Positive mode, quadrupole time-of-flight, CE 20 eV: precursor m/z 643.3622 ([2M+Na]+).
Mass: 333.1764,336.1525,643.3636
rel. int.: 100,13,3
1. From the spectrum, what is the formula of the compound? C14H25F3N2O2
